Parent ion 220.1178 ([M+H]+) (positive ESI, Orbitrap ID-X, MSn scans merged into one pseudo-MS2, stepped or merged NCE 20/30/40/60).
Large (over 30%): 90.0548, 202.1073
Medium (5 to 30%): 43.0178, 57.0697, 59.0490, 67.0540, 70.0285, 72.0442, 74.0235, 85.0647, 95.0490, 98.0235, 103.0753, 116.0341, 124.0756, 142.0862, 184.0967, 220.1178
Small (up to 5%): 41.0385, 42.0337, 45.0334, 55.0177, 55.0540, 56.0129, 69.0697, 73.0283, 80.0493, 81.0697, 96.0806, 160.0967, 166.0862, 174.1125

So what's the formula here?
C9H17NO5
Please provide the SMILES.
CC(C)(CO)C(O)C(=O)NCCC(=O)O
State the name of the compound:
pantothenic acid
